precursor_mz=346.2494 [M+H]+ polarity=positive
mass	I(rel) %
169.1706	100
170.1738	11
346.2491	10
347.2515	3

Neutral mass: 345.2416. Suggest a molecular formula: C20H31N3O2. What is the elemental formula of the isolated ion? C20H32N3O2+. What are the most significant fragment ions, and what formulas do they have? 169.1706 C10H21N2+. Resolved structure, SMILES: COCc1ccccc1CNC(=O)N1CCCN(C2CCCC2)CC1. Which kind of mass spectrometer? Bruker timsTOF Pro 2. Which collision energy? 20 eV. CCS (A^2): 179.2.
